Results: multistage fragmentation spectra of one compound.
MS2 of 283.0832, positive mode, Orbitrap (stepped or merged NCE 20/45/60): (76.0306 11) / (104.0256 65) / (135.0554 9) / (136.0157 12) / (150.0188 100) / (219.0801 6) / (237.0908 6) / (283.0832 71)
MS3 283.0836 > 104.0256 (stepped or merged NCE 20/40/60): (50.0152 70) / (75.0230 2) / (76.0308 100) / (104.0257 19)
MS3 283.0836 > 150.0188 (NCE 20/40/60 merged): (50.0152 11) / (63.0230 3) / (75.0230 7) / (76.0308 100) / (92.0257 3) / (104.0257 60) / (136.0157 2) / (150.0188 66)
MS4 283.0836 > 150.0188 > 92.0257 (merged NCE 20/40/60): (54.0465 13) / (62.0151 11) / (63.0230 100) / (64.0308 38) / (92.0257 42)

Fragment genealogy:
C14H11N4O3+ -(C7H7N4O2)-> C7H4O+
C14H11N4O3+ -(C7H7N3)-> C7H4NO3+ -(CNO2)-> C6H4O+
Adduct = [M+H]+
Formula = C14H10N4O3
Smiles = O=C(Nc1nc2ccccc2[nH]1)c1cccc([N+](=O)[O-])c1
